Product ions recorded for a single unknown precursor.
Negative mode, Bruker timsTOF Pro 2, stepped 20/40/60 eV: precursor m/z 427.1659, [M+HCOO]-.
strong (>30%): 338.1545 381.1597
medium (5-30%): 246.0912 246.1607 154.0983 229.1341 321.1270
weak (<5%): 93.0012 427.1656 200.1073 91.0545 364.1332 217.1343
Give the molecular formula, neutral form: C17H26N4O4S. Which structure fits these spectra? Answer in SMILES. CCS(=O)(=O)N1CCC(NC(=O)C(Cc2ccccc2)NC(N)=O)CC1.
